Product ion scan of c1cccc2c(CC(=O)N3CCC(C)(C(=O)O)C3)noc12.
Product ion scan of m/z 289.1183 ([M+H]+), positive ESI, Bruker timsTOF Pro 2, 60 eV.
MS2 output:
Big peaks: 77.040 84.082 102.035 132.045
Mid-size peaks: 104.050 105.034 82.067 92.027
